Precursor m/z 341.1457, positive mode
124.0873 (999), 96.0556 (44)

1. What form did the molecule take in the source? [M+H]+
2. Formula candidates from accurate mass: C13H15F3N8 (+3.7 ppm), C18H23F2O2P (-5.7 ppm), C15H24F3O3P (-9.1 ppm); 62 CHNOPSFCl formulas within 10 ppm
3. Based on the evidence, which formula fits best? C13H15F3N8
4. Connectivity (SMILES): Cc1cc(NCCCc2ncnn2C)n2nc(C(F)(F)F)nc2n1
5. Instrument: Bruker timsTOF Pro 2
6. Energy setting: 40 eV
7. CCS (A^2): 173.2
